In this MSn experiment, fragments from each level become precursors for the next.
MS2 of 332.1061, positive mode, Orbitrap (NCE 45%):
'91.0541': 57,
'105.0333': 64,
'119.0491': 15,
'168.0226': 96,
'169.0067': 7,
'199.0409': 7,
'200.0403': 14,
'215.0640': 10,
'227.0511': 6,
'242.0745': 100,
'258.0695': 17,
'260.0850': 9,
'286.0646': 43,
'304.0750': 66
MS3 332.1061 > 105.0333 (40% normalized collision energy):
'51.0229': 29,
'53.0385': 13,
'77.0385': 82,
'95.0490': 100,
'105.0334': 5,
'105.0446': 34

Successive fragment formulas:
C16H18N3O3S+ -(C9H13N3O2S)-> C7H5O+
ADDUCT	[M+H]+
FORMULA	C16H17N3O3S
SMILES	CCOC(=O)c1cnc(SC)nc1NCC(=O)c1ccccc1
NAME	ethyl 2-(methylsulfanyl)-4-[(2-oxo-2-phenylethyl)amino]-5-pyrimidinecarboxylate
